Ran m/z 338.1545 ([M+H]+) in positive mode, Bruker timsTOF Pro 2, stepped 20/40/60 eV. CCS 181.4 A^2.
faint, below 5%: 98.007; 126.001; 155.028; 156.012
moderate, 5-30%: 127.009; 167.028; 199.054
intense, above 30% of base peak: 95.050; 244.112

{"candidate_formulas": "C15H28ClNO3S (-1.8 ppm), C16H23N3O3S (+3.6 ppm), C12H23N3O8 (-3.8 ppm), C15H25ClFNO4 (+4.8 ppm), C15H22F3NO4 (-8.5 ppm); 45 CHNOPSFCl formulas within 10 ppm", "formula": "C16H23N3O3S", "groups": "amide, methoxy, tertiary amine, furan, thiazole", "smiles": "COCc1nc(C(=O)N(CCN(C)C)Cc2ccc(C)o2)cs1"}
